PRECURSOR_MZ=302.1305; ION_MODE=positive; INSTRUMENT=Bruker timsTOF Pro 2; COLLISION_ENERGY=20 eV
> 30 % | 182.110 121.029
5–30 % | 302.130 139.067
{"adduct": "[M+H]+", "neutral_mass": "301.1227", "candidate_formulas": "C8H18ClF2N7O (+0.9 ppm), C7H18F2N7O2P (+1.5 ppm), C16H16FN3O2 (+1.9 ppm), C10H18F3N3O4 (-5.7 ppm); 32 CHNOPSFCl formulas within 10 ppm", "formula": "C16H16FN3O2", "precursor_ion": "C16H17FN3O2+", "fragments": "182.110 C9H13FN3+; 139.067 C7H8FN2+; 121.029 C7H5O2+", "smiles": "O=C(c1ccccc1O)N1CCN(c2ncccc2F)CC1"}
